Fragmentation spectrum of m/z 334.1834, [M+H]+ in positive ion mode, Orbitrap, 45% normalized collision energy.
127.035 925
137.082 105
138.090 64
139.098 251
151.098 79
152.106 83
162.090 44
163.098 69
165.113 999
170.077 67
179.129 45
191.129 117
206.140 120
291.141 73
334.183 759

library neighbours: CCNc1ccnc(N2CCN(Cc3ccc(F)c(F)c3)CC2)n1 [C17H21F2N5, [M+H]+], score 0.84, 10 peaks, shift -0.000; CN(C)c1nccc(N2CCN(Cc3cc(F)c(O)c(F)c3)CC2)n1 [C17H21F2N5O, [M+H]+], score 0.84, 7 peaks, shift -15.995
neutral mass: 333.1765
formula: C17H21F2N5
smiles: C1CN(Cc2ccc(F)cc2F)CCN1c1ccnc(NCC)n1
name: 4-{4-[(2,4-difluorophenyl)methyl]piperazin-1-yl}-N-ethylpyrimidin-2-amine
